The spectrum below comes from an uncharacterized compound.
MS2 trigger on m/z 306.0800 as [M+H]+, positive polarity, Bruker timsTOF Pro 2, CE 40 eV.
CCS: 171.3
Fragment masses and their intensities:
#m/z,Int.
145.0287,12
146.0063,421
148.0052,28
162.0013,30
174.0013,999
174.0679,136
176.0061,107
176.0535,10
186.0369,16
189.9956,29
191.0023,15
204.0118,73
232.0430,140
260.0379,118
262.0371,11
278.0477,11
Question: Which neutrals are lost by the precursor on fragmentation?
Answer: C2H6O (ethanol) to 260.0379; C3H6O2 (C3H6O2 (methyl acetate or propionic acid)) to 232.0430
Question: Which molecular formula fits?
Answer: C15H15NO4S
Question: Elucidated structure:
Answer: CCOC(=O)c1nc(-c2ccc3c(c2)OCCCO3)cs1
